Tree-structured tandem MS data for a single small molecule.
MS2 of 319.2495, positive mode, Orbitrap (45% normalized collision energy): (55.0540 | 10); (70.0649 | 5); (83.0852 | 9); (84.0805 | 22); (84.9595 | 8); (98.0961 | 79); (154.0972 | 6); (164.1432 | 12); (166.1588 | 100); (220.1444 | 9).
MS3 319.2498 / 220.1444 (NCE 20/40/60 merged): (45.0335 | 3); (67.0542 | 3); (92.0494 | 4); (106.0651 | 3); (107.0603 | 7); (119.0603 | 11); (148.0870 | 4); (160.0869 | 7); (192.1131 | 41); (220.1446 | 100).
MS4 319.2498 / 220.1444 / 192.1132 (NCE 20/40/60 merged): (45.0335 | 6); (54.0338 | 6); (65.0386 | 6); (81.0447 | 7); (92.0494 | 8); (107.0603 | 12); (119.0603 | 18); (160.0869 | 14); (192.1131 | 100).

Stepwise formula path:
C18H31N4O+, minus C6H13N gives C12H18N3O+, minus C2H4 gives C10H14N3O+
Which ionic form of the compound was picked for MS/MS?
[M+H]+
What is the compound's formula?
C18H30N4O
Please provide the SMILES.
COCc1nc(C)cc(NC2CCN(CC3CCCC3)CC2)n1
